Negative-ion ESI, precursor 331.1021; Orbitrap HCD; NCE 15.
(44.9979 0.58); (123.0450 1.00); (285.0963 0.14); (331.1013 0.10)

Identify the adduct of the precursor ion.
[M+HCOO]-
What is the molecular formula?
C13H18O7
Neutral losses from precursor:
CH2O2 (formic acid from the adduct) to 285.0963
Ring/double-bond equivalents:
5
Predicted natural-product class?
Shikimates and Phenylpropanoids > Phenolic acids (C6-C1)
Write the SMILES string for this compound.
OCc1ccccc1OC1OC(CO)C(O)C(O)C1O
State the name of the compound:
salicin
Has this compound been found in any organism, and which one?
Salix alba, Salix myrsinifolia and 38 more
